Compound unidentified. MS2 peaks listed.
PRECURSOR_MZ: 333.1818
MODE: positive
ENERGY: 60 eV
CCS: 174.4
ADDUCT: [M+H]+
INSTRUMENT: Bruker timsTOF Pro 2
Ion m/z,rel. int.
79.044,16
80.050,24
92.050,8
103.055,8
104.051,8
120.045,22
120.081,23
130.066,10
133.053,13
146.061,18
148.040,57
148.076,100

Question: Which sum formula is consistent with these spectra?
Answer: C18H24N2O4
Question: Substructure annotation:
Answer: carboxylic acid, amide, pyridine, piperidine
Question: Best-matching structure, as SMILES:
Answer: O=C(O)CCC1CCN(C(=O)C2CCOC2c2ccncc2)CC1
